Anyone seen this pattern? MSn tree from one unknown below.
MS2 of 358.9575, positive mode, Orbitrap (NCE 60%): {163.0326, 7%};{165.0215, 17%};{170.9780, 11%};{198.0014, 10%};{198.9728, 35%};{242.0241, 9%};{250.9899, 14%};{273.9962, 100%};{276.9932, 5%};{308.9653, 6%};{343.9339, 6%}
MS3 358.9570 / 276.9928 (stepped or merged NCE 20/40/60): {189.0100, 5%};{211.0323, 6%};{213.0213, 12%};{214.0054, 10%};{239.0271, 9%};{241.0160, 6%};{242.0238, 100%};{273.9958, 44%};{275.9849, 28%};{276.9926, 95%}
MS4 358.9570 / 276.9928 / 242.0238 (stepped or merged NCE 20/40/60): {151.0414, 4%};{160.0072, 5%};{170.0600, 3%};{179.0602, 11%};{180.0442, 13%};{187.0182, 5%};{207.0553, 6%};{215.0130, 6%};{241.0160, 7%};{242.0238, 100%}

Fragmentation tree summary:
C14H10Cl3N2OS+, minus CH3ClS gives C13H7Cl2N2O+, minus Cl gives C13H7ClN2O+
ADDUCT	[M+H]+
FORMULA	C14H9Cl3N2OS
CLASS	Ethers
SMILES	CSc1nc2cc(Oc3cccc(Cl)c3Cl)c(Cl)cc2[nH]1
NAME	Triclabendazole
